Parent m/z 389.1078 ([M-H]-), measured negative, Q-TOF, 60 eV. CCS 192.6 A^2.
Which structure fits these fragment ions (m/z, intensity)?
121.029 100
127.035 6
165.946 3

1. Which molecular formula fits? C20H20ClFN2O3
2. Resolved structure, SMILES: O=C(NCC1(c2ccc(F)cc2Cl)CC1)N1CCOc2cc(O)ccc2C1
